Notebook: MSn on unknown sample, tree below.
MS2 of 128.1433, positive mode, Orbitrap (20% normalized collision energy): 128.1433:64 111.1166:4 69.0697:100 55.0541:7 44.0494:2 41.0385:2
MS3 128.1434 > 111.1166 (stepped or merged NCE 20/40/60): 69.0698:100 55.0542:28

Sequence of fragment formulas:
C8H18N+ -(H3N)-> C8H15+
Precursor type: [M+H-H2O]+. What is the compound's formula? C8H19NO. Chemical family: Organic oxygen compounds > Organooxygen compounds > Alcohols and polyols. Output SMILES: CC(N)CCCC(C)(C)O.
